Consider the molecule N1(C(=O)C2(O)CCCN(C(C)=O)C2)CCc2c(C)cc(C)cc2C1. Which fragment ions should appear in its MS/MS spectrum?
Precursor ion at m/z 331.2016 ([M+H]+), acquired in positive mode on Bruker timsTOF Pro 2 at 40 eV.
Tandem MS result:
82.066:4 100.076:65 105.071:4 110.061:26 128.072:5 130.078:6 133.102:47 142.087:13 145.102:63 152.071:5 160.113:13 162.129:100 170.097:26 173.084:9 188.108:47 289.191:5
